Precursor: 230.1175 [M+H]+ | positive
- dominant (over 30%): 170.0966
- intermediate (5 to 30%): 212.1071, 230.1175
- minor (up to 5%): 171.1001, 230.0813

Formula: C14H15NO2
Fragments: 212.1071 C14H14NO+; 170.0966 C12H12N+
Rdbe: 8
Groups: carboxylic acid; benzene ring; indole
Name: 2-(2,3,4,9-tetrahydro-1H-carbazol-1-yl)acetic acid
Smiles: O=C(O)CC1CCCc2c1[nH]c1ccccc21
Instrument: Orbitrap ID-X
Collision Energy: 20% (normalized)
